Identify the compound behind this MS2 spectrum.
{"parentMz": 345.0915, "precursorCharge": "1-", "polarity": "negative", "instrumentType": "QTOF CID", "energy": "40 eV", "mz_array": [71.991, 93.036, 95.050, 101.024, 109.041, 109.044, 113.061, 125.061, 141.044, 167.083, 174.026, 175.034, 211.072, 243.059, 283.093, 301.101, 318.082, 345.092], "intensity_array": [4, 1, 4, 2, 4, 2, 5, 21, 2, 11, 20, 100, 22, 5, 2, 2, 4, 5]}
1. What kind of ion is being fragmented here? [M-H]-
2. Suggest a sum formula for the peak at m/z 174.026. C9H6N2S-
3. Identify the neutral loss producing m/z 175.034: C8H10O4
4. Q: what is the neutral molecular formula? C17H18N2O4S
5. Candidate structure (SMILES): O=C(O)CCC1CC(C(=O)Nc2nc(-c3ccccc3)cs2)CO1
